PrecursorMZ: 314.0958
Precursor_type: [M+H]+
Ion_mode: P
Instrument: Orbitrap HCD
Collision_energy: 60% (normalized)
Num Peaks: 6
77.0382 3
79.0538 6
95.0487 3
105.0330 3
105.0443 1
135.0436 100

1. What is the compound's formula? C16H15N3O2S
2. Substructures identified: benzene ring; thiophene; pyrimidine
3. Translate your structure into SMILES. Cc1sc2ncnc(NCc3ccc4c(c3)OCO4)c2c1C
